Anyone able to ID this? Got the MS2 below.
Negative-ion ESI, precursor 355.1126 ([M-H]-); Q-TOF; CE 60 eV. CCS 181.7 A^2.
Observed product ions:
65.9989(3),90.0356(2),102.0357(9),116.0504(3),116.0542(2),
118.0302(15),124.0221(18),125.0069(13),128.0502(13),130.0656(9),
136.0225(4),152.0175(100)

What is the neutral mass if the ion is [M-H]-? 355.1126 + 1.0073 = 356.1199 Da.
99 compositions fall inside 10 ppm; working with C19H20N2O3S (+1.2 ppm; RDBE 11).
Identify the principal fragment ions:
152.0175 C7H6NOS-, loss of C12H13NO2
136.0225 C7H6NS-, loss of C12H13NO3
130.0656 C9H8N-, loss of C10H11NO3S
128.0502 C9H6N-, loss of C10H13NO3S
125.0069 C6H5OS-, loss of C13H14N2O2
124.0221 C6H6NS-, loss of C13H13NO3
116.0504 C8H6N-, loss of C11H13NO3S
Suggested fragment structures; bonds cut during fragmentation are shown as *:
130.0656 *Cc1c[nH]c2ccccc12
128.0502 *Cc1c[nH]c2ccccc12
124.0221 *Nc1sc(C)c(C)c1*
116.0504 *c1c[nH]c2ccccc12
Output: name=ethyl 2-[2-(1H-indol-3-yl)acetamido]-4,5-dimethylthiophene-3-carboxylate; formula=C19H20N2O3S; smiles=CCOC(=O)c1c(NC(=O)Cc2c[nH]c3ccccc23)sc(C)c1C
